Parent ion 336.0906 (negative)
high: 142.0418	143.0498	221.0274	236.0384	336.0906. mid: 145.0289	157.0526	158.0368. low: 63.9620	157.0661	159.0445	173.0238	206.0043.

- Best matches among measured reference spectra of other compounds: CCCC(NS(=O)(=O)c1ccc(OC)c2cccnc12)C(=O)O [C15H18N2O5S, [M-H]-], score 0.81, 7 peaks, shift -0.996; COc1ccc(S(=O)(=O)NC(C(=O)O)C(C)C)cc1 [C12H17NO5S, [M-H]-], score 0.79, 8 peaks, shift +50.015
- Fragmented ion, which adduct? [M-H]-
- Provide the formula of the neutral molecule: C16H19NO5S
- Determine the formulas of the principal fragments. 236.0384 C11H10NO3S-; 221.0274 C11H9O3S-; 143.0498 C10H7O-; 142.0418 C10H6O-; 63.9620 O2S-
- Ring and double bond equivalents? 8
- Annotation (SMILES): COc1ccc(S(=O)(=O)NC(C(=O)O)C(C)C)c2ccccc12
- Which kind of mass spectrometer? Orbitrap ID-X
- Which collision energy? stepped or merged NCE 20/30/60
